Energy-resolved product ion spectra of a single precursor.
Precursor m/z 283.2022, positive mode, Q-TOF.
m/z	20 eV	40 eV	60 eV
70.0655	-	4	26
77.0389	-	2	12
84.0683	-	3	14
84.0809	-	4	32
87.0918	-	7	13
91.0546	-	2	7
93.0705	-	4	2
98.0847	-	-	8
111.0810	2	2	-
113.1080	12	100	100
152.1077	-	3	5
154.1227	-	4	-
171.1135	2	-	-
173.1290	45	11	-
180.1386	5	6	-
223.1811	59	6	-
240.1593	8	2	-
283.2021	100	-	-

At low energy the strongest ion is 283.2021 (C15H27N2O3+), but at high energy 113.1080 (C6H13N2+) outgrows it.
{"adduct": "[M+H]+", "fragments": "223.1811 C13H23N2O+, 173.1290 C8H17N2O2+, 113.1080 C6H13N2+, 87.0918 C4H11N2+, 84.0809 C5H10N+, 84.0683 C4H8N2+, 77.0389 C6H5+, 70.0655 C4H8N+", "formula": "C15H26N2O3", "smiles": "CC(CC(=O)O)N1CCN(C(=O)CCC2CCC2)CC1"}
